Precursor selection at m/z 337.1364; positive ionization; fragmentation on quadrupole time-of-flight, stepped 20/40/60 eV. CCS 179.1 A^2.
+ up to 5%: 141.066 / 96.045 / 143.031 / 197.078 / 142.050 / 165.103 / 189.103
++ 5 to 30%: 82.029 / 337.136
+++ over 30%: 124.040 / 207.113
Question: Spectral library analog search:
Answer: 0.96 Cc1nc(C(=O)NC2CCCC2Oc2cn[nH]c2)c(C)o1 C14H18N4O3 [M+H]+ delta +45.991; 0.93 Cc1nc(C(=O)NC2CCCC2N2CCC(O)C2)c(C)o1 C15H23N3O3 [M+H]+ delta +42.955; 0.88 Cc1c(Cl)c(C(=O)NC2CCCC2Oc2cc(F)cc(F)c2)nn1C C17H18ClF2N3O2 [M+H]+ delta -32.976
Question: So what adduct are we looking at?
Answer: [M+H]+
Question: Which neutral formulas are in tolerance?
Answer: C17H18F2N2O3 (+1.7 ppm), C25H17F (-6.9 ppm), C10H21FN8S2 (-7.0 ppm); 63 CHNOPSFCl formulas within 10 ppm
Question: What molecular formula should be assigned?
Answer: C17H18F2N2O3
Question: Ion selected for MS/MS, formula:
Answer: C17H19F2N2O3+
Question: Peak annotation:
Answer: 207.113 C11H15N2O2+, 124.040 C6H6NO2+, 82.029 C4H4NO+
Question: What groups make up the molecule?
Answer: amide, benzene ring, aryl fluoride
Question: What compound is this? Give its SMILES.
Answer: Cc1nc(C(=O)NC2CCCC2Oc2cc(F)cc(F)c2)c(C)o1
